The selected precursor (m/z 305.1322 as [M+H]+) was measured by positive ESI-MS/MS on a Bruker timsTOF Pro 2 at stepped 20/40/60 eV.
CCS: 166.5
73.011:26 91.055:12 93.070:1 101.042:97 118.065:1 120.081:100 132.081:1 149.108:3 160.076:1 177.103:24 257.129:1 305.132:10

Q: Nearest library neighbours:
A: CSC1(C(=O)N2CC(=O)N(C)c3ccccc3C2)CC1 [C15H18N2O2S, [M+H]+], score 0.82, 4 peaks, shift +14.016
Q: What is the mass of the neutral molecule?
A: 304.1245
Q: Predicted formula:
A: C16H20N2O2S
Q: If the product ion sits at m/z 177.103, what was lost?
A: C6H8OS
Q: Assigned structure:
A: c1cccc2c1N(C)C(=O)CN(C(=O)C1(SC)CCC1)C2
